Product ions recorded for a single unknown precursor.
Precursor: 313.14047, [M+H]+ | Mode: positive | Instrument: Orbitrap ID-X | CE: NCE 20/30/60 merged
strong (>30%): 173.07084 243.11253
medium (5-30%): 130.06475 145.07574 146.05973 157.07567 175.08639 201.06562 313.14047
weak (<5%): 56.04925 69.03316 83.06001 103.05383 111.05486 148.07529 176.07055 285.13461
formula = C15H16N6O2
smiles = Cc1cc(=O)[nH]c2cc(NC(=O)CCCn3cnnn3)ccc12
